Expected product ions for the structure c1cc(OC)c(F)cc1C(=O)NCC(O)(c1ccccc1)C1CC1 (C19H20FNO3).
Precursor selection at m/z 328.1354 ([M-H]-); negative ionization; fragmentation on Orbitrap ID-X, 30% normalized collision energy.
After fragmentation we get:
- 95.0296;0.227 [C6H4F-]
- 123.0445;0.224
- 125.0401;0.295
- 166.0301;0.095
- 168.0457;0.137
- 182.0613;0.576
- 250.0874;1.000
- 328.1343;0.178 [C19H19FNO3-]
